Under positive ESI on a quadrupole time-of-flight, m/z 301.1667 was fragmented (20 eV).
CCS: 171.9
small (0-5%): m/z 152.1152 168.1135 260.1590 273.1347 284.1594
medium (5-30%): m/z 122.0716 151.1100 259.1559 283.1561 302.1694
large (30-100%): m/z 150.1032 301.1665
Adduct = [M+H]+
Neutral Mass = 300.1586
Formula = C16H20N4O2
Smiles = CC(=O)Nc1ccccc1OCc1nnc(C2CCC2)n1C
